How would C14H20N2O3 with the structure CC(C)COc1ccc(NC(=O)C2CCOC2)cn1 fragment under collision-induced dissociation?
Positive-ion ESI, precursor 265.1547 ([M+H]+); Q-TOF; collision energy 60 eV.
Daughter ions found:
> 30 %	119.024; 137.035; 93.045
5–30 %	91.029; 111.055; 105.045; 123.056; 76.019; 78.034
≤ 5 %	66.034; 94.029; 83.036; 109.040
Ion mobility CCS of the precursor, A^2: 168.4
